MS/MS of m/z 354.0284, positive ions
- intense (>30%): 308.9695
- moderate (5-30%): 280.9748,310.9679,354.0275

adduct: [M+H]+
formula: C14H16BrN3OS
smiles: CC(Sc1nccn1-c1ccc(Br)cc1)C(=O)N(C)C
name: 2-{[1-(4-bromophenyl)-1H-imidazol-2-yl]sulfanyl}-N,N-dimethylpropanamide
instrument: Bruker timsTOF Pro 2
collision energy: 20 eV
